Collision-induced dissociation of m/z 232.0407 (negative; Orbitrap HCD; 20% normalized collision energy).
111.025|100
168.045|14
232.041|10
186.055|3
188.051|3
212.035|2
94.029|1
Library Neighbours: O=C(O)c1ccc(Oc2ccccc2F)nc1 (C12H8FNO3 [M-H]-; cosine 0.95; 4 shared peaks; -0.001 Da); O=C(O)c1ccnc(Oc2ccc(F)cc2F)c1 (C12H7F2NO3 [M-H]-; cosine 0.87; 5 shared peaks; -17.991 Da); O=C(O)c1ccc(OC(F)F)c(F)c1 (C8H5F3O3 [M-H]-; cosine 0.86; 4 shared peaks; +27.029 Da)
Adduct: [M-H]-
Neutral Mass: 233.0488
Candidate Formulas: C8H7N7S (-1.7 ppm), C12H8FNO3 (-3.6 ppm), C7H11N3O4S (+4.1 ppm); 10 CHNOPSFCl formulas within 5 ppm
Formula: C12H8FNO3
Fragments: 188.051 C11H7FNO-; 168.045 C11H6NO-
Smiles: O=C(O)c1ccnc(Oc2ccccc2F)c1
